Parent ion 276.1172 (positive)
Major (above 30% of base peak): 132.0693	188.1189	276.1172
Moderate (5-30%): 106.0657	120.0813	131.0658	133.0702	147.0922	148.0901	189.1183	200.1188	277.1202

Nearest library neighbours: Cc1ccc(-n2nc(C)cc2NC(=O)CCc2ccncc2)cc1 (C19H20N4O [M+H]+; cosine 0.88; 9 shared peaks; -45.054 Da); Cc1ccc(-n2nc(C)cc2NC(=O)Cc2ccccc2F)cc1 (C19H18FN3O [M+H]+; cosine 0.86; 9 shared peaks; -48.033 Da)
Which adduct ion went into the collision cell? [M+H]+
Formula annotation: C14H17N3OS
What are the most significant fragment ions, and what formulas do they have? 200.1188 C12H14N3+, 188.1189 C11H14N3+
Interpret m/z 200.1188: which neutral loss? C2H4OS
Substructure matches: amide; thioether; benzene ring; pyrazole
Q: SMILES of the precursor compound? CSCC(=O)Nc1cc(C)nn1-c1ccc(C)cc1
Instrument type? Bruker timsTOF Pro 2
Which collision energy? 20/40/60 eV combined
Collision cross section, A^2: 163.7
